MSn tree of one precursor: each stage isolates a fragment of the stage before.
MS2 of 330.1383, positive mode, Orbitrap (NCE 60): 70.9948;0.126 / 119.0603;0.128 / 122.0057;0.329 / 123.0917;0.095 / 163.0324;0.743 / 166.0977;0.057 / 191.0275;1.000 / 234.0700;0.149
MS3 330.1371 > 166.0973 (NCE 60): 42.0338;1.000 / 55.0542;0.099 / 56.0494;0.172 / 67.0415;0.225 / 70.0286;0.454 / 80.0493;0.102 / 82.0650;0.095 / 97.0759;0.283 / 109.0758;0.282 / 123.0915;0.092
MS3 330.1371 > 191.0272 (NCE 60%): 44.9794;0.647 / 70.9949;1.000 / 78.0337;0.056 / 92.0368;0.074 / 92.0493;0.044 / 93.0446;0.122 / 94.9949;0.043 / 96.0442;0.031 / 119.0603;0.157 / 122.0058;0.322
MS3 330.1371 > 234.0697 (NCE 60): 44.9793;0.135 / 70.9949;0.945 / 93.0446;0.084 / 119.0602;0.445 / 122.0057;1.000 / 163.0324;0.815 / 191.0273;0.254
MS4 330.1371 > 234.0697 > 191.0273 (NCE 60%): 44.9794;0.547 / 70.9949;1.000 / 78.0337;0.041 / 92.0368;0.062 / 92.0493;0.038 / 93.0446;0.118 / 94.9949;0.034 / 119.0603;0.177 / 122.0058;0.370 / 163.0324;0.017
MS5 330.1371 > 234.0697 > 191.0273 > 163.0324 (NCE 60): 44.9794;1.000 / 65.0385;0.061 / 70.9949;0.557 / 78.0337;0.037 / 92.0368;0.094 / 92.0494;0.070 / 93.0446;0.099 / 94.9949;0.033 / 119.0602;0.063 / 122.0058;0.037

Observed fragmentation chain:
C16H20N5OS+ -(C8H8N2S)-> C8H12N3O+
C16H20N5OS+ -(C7H13N3)-> C9H7N2OS+
C16H20N5OS+ -(C5H8N2)-> C11H12N3OS+ -(C2H5N)-> C9H7N2OS+ -(CO)-> C8H7N2S+
What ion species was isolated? [M+H]+
Neutral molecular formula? C16H19N5OS
Any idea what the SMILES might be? Cc1cc(C)n(CCNC(=O)c2nc(-n3cccc3)sc2C)n1
